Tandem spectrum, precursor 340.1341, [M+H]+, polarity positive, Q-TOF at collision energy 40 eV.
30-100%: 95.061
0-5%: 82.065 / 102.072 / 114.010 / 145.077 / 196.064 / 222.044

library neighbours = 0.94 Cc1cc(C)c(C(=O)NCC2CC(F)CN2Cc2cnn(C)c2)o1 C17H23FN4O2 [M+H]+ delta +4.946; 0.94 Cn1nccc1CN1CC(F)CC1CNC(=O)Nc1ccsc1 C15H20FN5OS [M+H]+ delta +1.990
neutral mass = 339.1262
formula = C15H19ClFN5O
precursor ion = C15H20ClFN5O+
rdbe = 8
smiles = C(c1ccnn1C)N1CC(F)CC1CNC(=O)c1cc(Cl)c[nH]1
